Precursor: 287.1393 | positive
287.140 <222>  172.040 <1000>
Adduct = [M+H]+
Formula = C16H18N2O3
Fragments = 172.040 C10H6NO2+
Smiles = CC1COCC(C)N1C(=O)c1ccc(-c2cnco2)cc1
Name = 3,5-dimethyl-4-[4-(1,3-oxazol-5-yl)benzoyl]morpholine
Instrument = Bruker timsTOF Pro 2
Collision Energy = 20 eV
Ccs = 168.0
